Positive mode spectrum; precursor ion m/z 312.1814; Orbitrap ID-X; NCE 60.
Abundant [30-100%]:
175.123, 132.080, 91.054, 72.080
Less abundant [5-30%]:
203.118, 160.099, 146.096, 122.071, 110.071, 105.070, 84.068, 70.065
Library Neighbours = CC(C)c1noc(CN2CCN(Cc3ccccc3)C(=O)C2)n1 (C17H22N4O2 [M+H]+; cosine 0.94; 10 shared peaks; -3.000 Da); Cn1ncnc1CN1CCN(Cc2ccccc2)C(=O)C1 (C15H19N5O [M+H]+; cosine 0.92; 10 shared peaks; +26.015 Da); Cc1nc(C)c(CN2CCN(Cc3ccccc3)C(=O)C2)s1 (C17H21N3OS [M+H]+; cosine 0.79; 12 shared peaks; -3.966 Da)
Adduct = [M+H]+
Candidate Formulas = C17H29NS2 (-0.1 ppm), C17H21N5O (-1.6 ppm), C12H21F4N5 (+2.6 ppm), C16H25NO5 (+2.7 ppm), C14H27F2NO2S (+3.4 ppm); 9 CHNOPSFCl formulas within 5 ppm
Formula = C17H21N5O
Diagnostic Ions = 91.054 = benzyl/tropylium
Groups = lactam, tertiary amine, benzene ring, piperazine
Smiles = O=C1CN(Cc2nnc3n2CCC3)CCN1Cc1ccccc1
